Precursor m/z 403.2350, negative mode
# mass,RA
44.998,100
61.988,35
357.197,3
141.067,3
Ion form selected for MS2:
[M+HCOO]-
Exact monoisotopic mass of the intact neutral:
358.2369
Composition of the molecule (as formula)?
C20H30N4O2
DBE:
8
Best-matching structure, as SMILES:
C1CC(NC(=O)N2CCC(c3ccccc3)CC2)CCN1CC(=O)NC
Which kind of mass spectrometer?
Orbitrap ID-X
Which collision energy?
15% (normalized)
